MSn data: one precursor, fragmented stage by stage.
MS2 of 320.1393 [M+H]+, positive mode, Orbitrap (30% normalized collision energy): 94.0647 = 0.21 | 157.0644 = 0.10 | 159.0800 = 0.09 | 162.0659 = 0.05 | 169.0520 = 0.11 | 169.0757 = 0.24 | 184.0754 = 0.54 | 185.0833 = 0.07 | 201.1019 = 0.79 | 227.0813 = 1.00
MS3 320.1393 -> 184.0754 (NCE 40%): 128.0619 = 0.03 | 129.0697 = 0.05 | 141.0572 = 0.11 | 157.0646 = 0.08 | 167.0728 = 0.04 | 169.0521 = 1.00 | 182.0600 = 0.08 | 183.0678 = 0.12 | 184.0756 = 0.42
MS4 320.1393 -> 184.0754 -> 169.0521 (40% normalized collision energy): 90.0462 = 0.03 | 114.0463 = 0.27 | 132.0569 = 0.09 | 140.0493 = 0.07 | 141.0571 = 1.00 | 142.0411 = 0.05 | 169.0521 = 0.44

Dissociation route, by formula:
C19H18N3O2+ -(C7H8N2O)-> C12H10NO+ -(CH3)-> C11H7NO+
{"formula": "C19H17N3O2", "smiles": "COc1ccc2ccccc2c1C=NNC(=O)Nc1ccccc1"}
